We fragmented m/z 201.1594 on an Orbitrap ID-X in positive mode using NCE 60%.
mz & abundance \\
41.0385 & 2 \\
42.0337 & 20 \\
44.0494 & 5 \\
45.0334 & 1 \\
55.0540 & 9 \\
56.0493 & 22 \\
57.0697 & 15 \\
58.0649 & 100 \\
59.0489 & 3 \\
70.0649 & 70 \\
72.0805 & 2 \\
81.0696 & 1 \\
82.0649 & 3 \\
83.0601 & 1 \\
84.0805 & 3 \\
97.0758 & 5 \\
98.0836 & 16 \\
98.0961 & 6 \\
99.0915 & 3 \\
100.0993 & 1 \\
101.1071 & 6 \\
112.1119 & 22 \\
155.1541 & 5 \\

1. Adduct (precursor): [M+H]+
2. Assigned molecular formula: C10H20N2O2
3. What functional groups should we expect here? carboxylic acid, tertiary amine, piperazine
4. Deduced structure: CC(C)C(C(=O)O)N1CCN(C)CC1
